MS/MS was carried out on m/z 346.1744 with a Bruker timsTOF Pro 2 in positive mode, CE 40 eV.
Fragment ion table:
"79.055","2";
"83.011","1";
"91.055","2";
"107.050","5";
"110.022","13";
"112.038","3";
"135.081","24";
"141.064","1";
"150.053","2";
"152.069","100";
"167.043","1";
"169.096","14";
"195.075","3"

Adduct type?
[M+H]+
Which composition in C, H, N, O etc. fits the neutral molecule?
C16H22F3N3O2
SMILES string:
C1(NC(=O)NCc2cccc(OCC)c2)CCN(CC(F)(F)F)C1
